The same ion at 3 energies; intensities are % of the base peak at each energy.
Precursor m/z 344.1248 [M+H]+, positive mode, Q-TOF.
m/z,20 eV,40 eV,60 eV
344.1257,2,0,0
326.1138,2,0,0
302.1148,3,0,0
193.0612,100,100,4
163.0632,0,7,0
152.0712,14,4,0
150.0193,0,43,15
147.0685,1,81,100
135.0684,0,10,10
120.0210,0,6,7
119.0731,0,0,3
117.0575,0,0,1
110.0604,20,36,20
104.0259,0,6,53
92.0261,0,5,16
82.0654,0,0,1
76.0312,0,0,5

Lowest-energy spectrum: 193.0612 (C9H9N2O3+) on top. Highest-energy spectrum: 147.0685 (C9H9NO+) on top.
1. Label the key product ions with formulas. 193.0612 C9H9N2O3+; 152.0712 C8H10NO2+; 150.0193 C7H4NO3+; 147.0685 C9H9NO+; 135.0684 C8H9NO+; 110.0604 C6H8NO+
2. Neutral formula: C17H17N3O5
3. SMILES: CC(=O)Nc1cccc(OCCNC(=O)c2ccc([N+](=O)[O-])cc2)c1
